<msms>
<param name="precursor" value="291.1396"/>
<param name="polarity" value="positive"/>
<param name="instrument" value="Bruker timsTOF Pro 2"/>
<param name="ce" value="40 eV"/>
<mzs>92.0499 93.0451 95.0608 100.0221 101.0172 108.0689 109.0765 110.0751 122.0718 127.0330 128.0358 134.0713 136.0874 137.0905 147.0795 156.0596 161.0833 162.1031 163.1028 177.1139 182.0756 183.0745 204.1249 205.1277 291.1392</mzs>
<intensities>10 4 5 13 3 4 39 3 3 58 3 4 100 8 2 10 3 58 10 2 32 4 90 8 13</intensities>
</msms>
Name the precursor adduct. [M+H]+
Formula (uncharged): C13H18N6S
Annotation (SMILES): CCc1nsc(N2CCN(c3cc(C)ncn3)CC2)n1
